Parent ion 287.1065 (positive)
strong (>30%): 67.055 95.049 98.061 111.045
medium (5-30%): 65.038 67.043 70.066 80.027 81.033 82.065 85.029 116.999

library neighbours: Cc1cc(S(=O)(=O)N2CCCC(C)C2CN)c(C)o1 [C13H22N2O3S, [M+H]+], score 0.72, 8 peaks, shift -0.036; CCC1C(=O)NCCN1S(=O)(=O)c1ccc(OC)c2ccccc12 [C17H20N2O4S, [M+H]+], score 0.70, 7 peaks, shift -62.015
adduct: [M+H]+
formula: C12H18N2O4S
precursor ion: C12H19N2O4S+
fragments: 98.061 C5H8NO+; 95.049 C6H7O+; 67.055 C5H7+
groups: lactam; sulfonamide; furan
smiles: Cc1cc(S(=O)(=O)NCC2(C)CCC(=O)N2)c(C)o1
instrument: Bruker timsTOF Pro 2
collision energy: 60 eV
ccs: 166.3
